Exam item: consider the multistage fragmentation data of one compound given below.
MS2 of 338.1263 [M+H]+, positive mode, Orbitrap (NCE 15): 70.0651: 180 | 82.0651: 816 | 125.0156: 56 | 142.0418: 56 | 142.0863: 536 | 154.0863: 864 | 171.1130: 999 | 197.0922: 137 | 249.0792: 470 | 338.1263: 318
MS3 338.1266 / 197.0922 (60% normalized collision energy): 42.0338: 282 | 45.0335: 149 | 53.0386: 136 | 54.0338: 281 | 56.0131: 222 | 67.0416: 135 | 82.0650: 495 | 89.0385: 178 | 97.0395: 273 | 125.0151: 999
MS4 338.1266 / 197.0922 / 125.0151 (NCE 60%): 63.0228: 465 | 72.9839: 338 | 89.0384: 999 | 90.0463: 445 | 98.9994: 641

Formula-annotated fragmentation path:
C16H21ClN3O3+, minus C7H8ClN gives C9H13N2O3+
Q: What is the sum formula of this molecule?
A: C16H20ClN3O3
Q: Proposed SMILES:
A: CC1OC2(CCN(C(=O)NCc3ccccc3Cl)CC2)NC1=O
